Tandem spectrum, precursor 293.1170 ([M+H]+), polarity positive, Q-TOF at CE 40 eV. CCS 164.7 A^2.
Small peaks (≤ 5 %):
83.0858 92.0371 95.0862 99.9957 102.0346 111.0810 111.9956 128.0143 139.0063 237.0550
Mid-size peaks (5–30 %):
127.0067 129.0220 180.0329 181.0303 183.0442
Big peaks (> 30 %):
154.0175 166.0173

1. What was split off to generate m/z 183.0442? C7H10O
2. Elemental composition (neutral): C14H17ClN4O
3. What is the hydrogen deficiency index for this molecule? 8
4. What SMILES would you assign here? C=C(C)CC(C)C(=O)NCc1nnc2c(Cl)cccn12
